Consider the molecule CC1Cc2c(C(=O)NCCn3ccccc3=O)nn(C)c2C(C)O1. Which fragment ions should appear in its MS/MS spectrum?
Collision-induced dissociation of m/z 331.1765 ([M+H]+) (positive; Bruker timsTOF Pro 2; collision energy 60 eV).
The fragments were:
> 148.087=1.00
> 149.072=0.62
> 192.114=0.48
> 193.103=0.15
> 122.061=0.14
> 122.072=0.06
> 120.056=0.05
> 78.035=0.04
> 94.066=0.04
> 80.050=0.03
> 104.050=0.02
> 105.045=0.02
